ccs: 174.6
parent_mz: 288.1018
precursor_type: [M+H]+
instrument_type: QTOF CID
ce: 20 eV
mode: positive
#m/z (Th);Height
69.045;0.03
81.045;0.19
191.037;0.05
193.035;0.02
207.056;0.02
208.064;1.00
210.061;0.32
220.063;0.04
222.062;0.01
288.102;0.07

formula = C14H14ClN5
groups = benzene ring, imidazole, pyrazole, aryl chloride
smiles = Cc1c(NCc2ncc[nH]2)cnn1-c1cccc(Cl)c1
name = 1-(3-chlorophenyl)-N-[(1H-imidazol-2-yl)methyl]-5-methyl-1H-pyrazol-4-amine
